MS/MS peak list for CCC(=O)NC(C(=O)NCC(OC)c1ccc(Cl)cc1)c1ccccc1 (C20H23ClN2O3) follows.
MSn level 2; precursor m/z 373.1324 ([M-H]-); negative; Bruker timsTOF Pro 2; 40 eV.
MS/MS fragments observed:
104.0505 9 C7H6N-
132.0457 4 C8H6NO-
133.0661 3 C9H9O-
144.0811 2 C10H10N-
162.0919 100 C10H12NO-
